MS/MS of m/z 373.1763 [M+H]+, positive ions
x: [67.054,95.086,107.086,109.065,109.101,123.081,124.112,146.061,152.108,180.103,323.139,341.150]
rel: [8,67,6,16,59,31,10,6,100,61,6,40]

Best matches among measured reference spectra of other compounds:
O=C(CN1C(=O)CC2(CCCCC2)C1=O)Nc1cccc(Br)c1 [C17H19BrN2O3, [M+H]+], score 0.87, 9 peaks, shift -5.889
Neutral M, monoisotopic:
372.1685
What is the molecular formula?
C20H24N2O5
Annotate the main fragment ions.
341.150 C19H21N2O4+; 180.103 C10H14NO2+; 152.108 C9H14NO+; 124.112 C8H14N+; 123.081 C8H11O+; 109.101 C8H13+; 109.065 C7H9O+; 95.086 C7H11+
Rings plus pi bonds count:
10
Moieties:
ester, amide, imide, methoxy, benzene ring
Any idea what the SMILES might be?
COC(=O)c1ccc(C)c(NC(=O)CN2C(=O)CC3(CCCCC3)C2=O)c1
Structure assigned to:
methyl 3-(2-{1,3-dioxo-2-azaspiro[4.5]decan-2-yl}acetamido)-4-methylbenzoate
MS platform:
Bruker timsTOF Pro 2
Collision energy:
40 eV
CCS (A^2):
191.2
